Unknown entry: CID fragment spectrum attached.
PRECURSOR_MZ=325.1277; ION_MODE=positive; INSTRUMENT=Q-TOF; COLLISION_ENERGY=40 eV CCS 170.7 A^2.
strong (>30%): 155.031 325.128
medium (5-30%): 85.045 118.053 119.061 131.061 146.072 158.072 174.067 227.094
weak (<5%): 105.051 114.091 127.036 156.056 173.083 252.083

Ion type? [M+H]+. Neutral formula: C15H15F3N4O. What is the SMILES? CCC(CC(F)(F)F)c1nc(Cn2cnc3ccccc32)no1.
